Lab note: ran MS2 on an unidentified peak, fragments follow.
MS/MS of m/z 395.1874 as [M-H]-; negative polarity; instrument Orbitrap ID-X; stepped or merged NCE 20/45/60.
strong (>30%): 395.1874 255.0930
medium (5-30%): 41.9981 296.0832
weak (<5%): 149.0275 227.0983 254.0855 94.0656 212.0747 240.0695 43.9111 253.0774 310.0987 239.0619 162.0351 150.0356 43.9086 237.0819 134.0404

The [M-H]- assignment implies a neutral mass of 395.1874 + 1.0073 = 396.1947 Da.
Within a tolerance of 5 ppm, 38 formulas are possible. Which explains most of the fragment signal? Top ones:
C17H28N6O3S +0.8 ppm, 92%
C15H33N4O4PS -3.4 ppm, 97%
C22H25FN4O2 -3.7 ppm, 97%
C16H33ClN4O3S -3.8 ppm, 93%
C13H27F2N8O2P -4.0 ppm, 95%
Rather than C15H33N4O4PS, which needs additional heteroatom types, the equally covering C22H25FN4O2 is selected (-3.7 ppm, RDBE 12).
Key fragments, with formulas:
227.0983 C14H12FN2-, loss of C8H12N2O2
94.0656 C6H8N-, loss of C16H16FN3O2
41.9981 CNO-, loss of C21H24FN3O; cyanate
It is Toceranib, C22H25FN4O2; SMILES string c1(C=C2C(=O)Nc3ccc(F)cc32)[nH]c(C)c(C(=O)NCCN2CCCC2)c1C.
